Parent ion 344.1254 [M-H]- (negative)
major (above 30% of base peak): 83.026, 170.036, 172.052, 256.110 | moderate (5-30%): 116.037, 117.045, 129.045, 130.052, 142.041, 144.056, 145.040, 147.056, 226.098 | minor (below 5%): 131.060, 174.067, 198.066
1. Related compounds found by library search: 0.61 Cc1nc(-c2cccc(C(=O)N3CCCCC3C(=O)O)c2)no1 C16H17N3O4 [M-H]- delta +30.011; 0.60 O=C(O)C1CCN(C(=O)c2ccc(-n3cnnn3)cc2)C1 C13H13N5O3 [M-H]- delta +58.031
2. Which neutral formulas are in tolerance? C17H19N3O5 (+0.6 ppm), C10H19N9O3S (-1.4 ppm), C15H18F3N3O3 (+7.7 ppm), C14H23N3O5S (-9.2 ppm); 65 CHNOPSFCl formulas within 10 ppm
3. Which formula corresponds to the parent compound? C17H19N3O5
4. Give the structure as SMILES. Cc1nc(-c2cccc(C(=O)N(CC(=O)O)C3CCOCC3)c2)no1
5. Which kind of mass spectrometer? Bruker timsTOF Pro 2
6. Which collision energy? 60 eV
7. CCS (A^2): 191.1
